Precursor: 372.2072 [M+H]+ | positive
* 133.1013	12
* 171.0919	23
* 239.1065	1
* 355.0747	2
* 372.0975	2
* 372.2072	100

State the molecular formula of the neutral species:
C24H25N3O
What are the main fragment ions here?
133.1013 C10H13+
Calc. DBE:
14
Which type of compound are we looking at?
Benzimidazoles / Phenylbenzimidazoles
Putative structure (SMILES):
COc1ccc(-n2cnc3cc(NCc4ccc(C(C)C)cc4)ccc32)cc1
Instrument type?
Orbitrap ID-X
Energy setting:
20% (normalized)
